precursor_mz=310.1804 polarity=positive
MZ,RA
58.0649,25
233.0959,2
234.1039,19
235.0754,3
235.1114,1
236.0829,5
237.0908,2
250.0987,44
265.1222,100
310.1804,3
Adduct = [M+H]+
Formula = C20H23NO2
Rdbe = 10
Class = Alkaloids and derivatives / 6,6a-secoaporphines
Groups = methoxy; tertiary amine; benzene ring
Smiles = COc1cc(CCN(C)C)c2ccc3ccccc3c2c1OC
Name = Atherosperminine
Instrument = Orbitrap ID-X
Collision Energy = 30% (normalized)
